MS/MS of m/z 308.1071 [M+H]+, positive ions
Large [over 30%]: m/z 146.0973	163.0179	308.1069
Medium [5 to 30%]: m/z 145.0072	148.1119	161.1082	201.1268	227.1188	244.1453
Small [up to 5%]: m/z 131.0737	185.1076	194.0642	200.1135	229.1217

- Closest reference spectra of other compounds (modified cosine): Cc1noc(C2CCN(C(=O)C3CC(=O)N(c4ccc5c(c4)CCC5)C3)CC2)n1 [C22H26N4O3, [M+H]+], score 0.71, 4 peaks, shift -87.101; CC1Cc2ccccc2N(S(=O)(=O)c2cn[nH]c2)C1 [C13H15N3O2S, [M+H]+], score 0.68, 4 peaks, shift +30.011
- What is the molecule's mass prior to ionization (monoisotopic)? 307.0991
- Top-ranked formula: C14H17N3O3S
- Can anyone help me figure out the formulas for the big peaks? 148.1119 C10H14N+; 146.0973 C10H12N+; 145.0072 C4H5N2O2S+; 131.0737 C9H9N+
- The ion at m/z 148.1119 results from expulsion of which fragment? C4H4N2O3S
- What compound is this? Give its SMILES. Cc1cc2c(cc1C)N(S(=O)(=O)c1c(N)noc1C)CC2
- Which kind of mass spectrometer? Bruker timsTOF Pro 2
- Which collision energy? 20 eV
- Collision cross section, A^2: 168.6
